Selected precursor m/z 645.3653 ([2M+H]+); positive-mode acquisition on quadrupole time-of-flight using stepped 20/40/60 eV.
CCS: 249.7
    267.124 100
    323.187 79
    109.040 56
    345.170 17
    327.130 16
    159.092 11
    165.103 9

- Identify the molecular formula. C19H22N4O
- Fragment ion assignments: 323.187 C19H23N4O+; 267.124 C15H15N4O+; 165.103 C9H13N2O+; 159.092 C10H11N2+; 109.040 C5H5N2O+
- Which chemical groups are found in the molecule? amide; nitrile; benzene ring; pyrazole
- Identify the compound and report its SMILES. Cc1c(C(=O)NC2(c3cccc(C#N)c3)CC2)cnn1C(C)(C)C
